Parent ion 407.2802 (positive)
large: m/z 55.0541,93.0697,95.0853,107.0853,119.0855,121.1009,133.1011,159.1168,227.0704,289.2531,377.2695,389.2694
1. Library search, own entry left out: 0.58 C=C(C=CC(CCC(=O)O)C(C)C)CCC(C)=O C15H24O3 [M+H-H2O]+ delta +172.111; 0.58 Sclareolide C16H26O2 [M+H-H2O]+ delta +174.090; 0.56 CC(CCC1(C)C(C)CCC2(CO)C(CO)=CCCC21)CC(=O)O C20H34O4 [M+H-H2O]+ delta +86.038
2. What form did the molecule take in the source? [M+H-2H2O]+
3. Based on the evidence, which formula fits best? C24H42O7
4. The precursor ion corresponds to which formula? C24H39O5+
5. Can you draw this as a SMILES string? CC(CCOC(=O)CCC(=O)O)CCC1(C)C(C)CCC2(C)C1CC(O)C(O)C2(C)O
6. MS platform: Orbitrap ID-X, MSn scans merged into one pseudo-MS2
7. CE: stepped or merged NCE 20/30/40/60
